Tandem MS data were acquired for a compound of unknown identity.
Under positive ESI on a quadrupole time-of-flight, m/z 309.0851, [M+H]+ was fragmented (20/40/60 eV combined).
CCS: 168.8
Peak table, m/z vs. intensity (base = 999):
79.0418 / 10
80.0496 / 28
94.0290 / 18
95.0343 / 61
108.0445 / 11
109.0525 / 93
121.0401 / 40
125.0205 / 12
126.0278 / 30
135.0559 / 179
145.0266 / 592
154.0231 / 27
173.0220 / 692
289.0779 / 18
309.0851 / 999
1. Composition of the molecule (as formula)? C15H11F3N2O2
2. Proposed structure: O=C(c1ccc(C(F)(F)F)cc1)N1CCOc2ccncc21
3. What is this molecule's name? 4-[4-(trifluoromethyl)benzoyl]-2H,3H,4H-pyrido[4,3-b][1,4]oxazine
